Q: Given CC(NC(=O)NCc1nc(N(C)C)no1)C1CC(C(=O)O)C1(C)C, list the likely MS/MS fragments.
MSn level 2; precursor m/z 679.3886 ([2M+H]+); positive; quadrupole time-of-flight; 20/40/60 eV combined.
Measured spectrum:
m/z|Height
87.056|0.02
109.102|0.11
114.067|0.07
126.067|0.08
143.093|1.00
154.122|0.05
340.199|0.70
CCS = 251.6
